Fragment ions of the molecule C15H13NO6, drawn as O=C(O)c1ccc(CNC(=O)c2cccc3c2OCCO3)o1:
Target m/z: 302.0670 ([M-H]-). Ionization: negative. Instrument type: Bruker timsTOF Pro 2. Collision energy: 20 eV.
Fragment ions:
> 122.0602=22
> 178.0504=26
> 213.0429=115
> 232.0618=224
> 240.0664=27
> 258.0769=999
> 302.0659=51
CCS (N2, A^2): 190.5
